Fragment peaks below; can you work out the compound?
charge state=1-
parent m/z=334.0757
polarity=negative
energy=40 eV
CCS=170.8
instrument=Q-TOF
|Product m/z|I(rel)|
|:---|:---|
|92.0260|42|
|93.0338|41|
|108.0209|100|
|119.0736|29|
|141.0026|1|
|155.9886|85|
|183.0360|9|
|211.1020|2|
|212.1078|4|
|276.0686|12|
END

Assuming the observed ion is [M-H]-, M is 334.0757 + 1.0073 = 335.0830 Da.
Q: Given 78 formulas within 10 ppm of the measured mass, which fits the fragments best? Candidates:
C16H17NO5S +0.7 ppm, 100%
C9H17N7O3S2 -1.4 ppm, 100%
C15H15FN3O3P -1.6 ppm, 100%
C16H15ClFN3O2 -2.1 ppm, 100%
Tie-break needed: C16H17NO5S = C9H17N7O3S2 on fragment coverage. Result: C16H17NO5S (+0.7 ppm, RDBE 9).
Explained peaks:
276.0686 C14H14NO3S-, loss of C2H2O2
183.0360 C8H9NO2S-, loss of C8H7O3
155.9886 C6H4O3S-, loss of C10H12NO2
93.0338 C6H5O-, loss of C10H11NO4S
92.0260 C6H4O-, loss of C10H12NO4S
Record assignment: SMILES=c1(NS(=O)(=O)c2ccc(OCC(=O)O)cc2)ccc(C)c(C)c1; formula=C16H17NO5S
